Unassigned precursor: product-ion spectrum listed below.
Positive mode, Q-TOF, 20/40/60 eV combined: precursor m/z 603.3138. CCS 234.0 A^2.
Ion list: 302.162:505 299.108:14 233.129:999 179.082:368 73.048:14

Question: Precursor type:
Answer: [2M+H]+
Question: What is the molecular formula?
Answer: C15H19N5O2
Question: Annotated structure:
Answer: CN(CCn1cnnc1)C(=O)c1ccnc(OC2CCC2)c1
